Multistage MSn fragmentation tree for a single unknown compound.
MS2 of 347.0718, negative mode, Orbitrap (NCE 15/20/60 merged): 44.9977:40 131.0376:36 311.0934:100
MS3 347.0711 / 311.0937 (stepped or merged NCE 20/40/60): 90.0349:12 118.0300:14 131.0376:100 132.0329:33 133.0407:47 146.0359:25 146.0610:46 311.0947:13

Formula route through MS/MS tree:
C16H13ClFN4O2-, minus ClH gives C16H12FN4O2-
- Ion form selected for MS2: [M+Cl]-
- Deduce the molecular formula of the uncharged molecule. C16H13FN4O2
- Inferred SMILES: CC(C(=O)Nc1ccc(F)cc1)n1nnc2ccccc2c1=O
